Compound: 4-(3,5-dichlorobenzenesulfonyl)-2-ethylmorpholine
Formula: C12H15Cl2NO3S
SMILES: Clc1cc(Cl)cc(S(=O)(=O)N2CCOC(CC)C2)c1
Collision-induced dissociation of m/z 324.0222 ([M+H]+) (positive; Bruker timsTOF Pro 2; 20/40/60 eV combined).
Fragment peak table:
74.016|3 / 84.081|27 / 100.076|16 / 108.985|23 / 115.099|36 / 130.087|6 / 144.961|92 / 172.968|27 / 208.923|28 / 251.965|100 / 269.976|65 / 281.976|72 / 324.023|16
